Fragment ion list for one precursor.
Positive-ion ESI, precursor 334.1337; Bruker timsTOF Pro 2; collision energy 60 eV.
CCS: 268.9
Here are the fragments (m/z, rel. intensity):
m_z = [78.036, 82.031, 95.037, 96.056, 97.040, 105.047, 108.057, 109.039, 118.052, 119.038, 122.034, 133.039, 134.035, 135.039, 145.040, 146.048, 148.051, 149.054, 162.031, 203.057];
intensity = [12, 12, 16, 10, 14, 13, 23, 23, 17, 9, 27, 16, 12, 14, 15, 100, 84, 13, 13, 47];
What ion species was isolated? [M+H]+
Identify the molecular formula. C15H19N5O2S
Give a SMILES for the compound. Cc1c(C(=O)NC2CCSC(C)C2)cnn1-c1ccc(=O)[nH]n1
